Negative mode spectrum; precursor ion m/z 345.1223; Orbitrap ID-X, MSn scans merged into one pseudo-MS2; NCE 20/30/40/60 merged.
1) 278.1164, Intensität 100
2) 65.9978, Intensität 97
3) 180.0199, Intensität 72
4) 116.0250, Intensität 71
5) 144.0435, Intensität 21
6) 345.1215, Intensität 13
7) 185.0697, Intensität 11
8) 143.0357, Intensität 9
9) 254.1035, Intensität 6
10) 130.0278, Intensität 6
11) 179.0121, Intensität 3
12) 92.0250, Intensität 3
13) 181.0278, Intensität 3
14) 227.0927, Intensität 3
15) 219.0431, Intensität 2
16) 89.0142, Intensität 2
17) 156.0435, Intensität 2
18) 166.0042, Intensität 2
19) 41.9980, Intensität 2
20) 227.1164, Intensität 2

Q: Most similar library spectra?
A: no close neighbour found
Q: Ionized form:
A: [M-H]-
Q: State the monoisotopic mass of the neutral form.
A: 346.1309
Q: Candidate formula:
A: C16H19ClN6O
Q: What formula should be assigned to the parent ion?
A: C16H18ClN6O-
Q: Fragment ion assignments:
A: 278.1164 C13H17ClN5-, 254.1035 C13H12N5O-, 185.0697 C9H7N5-, 144.0435 C7H4N4-, 143.0357 C7H3N4-, 130.0278 C6H2N4-, 116.0250 C6H2N3-, 65.9978 C3NO-
Q: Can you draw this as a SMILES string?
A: CC1CCN(C(=O)CC#N)CC1N(C)c1nc(Cl)nc2[nH]ccc12
